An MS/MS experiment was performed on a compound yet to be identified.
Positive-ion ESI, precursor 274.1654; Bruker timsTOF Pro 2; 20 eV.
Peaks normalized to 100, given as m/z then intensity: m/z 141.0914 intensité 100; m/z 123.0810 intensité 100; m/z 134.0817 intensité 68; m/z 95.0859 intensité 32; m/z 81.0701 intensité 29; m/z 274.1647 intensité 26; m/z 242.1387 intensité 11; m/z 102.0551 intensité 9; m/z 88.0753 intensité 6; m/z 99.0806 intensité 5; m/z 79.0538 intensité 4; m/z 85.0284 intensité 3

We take [M+H]+, so the intact neutral weighs 274.1654 - 1.0073 = 273.1581 Da.
My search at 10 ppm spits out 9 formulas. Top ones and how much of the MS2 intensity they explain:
C13H23NO5 +1.8 ppm, 100%
C14H19N5O -3.1 ppm, 79%
C11H20FN5O2 -7.2 ppm, 79%
The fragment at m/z 134.0817 argues against C14H19N5O, since only C13H23NO5 gives a fit, namely C5H12NO3+.
Result: C13H23NO5 explains the most MS/MS signal at +1.8 ppm, RDBE 3.
Interpretation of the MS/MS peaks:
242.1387 C12H20NO4+, loss of methanol (CH4O)
141.0914 C8H13O2+, loss of C5H11NO3
134.0817 C5H12NO3+, loss of C8H12O2
123.0810 C8H11O+, loss of C5H13NO4
102.0551 C4H8NO2+, loss of C9H16O3
95.0859 C7H11+, loss of C6H13NO5
81.0701 C6H9+, loss of C7H15NO5
Suggested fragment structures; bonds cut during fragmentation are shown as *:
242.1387 *CCN(CC(=O)O)C(=O)CCC1CCC(C)O1
141.0914 *C(=O)CCC1CCC(C)O1
134.0817 *N(CCOC)CC(=O)O
The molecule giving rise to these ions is C1(CCC(=O)N(CCOC)CC(=O)O)CCC(C)O1 (C13H23NO5).
